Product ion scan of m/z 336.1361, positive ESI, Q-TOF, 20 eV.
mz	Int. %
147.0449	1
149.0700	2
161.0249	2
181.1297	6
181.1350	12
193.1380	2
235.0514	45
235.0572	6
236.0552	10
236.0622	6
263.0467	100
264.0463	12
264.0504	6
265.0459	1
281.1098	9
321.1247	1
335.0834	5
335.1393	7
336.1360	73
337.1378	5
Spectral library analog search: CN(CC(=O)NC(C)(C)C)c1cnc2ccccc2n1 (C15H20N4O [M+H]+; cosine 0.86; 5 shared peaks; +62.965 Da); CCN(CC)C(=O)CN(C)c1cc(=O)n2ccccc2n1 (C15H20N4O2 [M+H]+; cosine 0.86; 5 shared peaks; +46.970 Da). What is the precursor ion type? [M+Na]+. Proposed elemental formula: C14H23N3O3S. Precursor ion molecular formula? C14H23N3NaO3S+. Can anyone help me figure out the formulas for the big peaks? 263.0467 C10H12N2NaO3S+, 235.0514 C9H12N2NaO2S+. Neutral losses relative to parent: C4H11N (diethylamine) to 263.0467. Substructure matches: amide, sulfonamide, benzene ring. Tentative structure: CCc1cccc(NC(=O)CNS(=O)(=O)N(CC)CC)c1. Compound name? 2-[(diethylsulfamoyl)amino]-N-(3-ethylphenyl)acetamide.
